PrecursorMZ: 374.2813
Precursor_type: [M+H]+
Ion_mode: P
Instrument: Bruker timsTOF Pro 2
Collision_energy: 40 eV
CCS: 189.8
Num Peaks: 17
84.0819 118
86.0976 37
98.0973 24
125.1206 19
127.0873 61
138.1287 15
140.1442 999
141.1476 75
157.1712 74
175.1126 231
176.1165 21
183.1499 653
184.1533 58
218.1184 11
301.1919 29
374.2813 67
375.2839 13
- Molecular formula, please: C22H35N3O2
- Write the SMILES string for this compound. COc1ccc2c(c1)CCCC2CNC(=O)NC1CCN(CC(C)C)CC1
- What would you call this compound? 3-[(6-methoxy-1,2,3,4-tetrahydronaphthalen-1-yl)methyl]-1-[1-(2-methylpropyl)piperidin-4-yl]urea
